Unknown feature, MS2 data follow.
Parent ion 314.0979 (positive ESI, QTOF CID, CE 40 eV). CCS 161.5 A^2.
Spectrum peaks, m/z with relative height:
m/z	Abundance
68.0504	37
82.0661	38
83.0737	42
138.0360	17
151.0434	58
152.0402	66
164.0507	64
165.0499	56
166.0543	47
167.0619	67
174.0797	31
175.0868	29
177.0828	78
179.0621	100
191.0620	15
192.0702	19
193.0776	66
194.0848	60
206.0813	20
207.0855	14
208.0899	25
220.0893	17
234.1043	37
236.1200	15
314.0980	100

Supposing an [M+H]+ ion, M works out to 314.0979 - 1.0073 = 313.0906 Da.
Tolerance 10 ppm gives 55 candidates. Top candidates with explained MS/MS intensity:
C8H11F4N7O2 -1.3 ppm, 99%
C14H20NO3PS +1.5 ppm, 94%
C13H16FN3O3S +3.1 ppm, 100%
C11H13F2N7S -4.8 ppm, 99%
C16H15N3O2S +6.8 ppm, 98%
Discriminating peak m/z 236.1200: C13H16FN3O3S explains as C12H15FN3O+; C8H11F4N7O2 has no candidate.
Since C13H16FN3O3S explains more fragment intensity than any rival, it was chosen (+3.1 ppm, RDBE 7).
How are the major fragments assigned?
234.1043 C12H13FN3O+, loss of CH4O2S
193.0776 C10H10FN2O+, loss of C3H7NO2S
179.0621 C9H8FN2O+, loss of C4H9NO2S
177.0828 C10H10FN2+, loss of C3H7NO3S
167.0619 C8H8FN2O+, loss of C5H9NO2S
164.0507 C9H7FNO+, loss of C4H10N2O2S
83.0737 C5H9N+, loss of C8H8FN2O3S
82.0661 C5H8N+, loss of C8H9FN2O3S
68.0504 C4H6N+, loss of C9H11FN2O3S
The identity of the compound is CS(=O)(=O)N1CCCN(c2nc3c(F)cccc3o2)CC1, formula C13H16FN3O3S.
